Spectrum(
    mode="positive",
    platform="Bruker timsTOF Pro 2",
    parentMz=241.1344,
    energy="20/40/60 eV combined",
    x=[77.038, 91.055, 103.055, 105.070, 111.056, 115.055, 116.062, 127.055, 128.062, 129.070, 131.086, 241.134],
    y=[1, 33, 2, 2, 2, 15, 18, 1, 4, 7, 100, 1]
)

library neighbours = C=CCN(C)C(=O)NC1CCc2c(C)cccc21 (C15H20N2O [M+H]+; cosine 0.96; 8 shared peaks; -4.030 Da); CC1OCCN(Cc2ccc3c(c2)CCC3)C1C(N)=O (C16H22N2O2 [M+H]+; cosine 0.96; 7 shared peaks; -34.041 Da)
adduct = [M+H]+
candidate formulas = C12H17FN2O2 (-1.2 ppm), C15H16N2O (+3.6 ppm), C14H21ClO (-4.0 ppm), C10H22FO3P (-8.1 ppm), C10H16F4N2 (+9.0 ppm); 10 CHNOPSFCl formulas within 10 ppm
formula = C15H16N2O
smiles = Cc1ccc(=O)n(Cc2ccc3c(c2)CCC3)n1
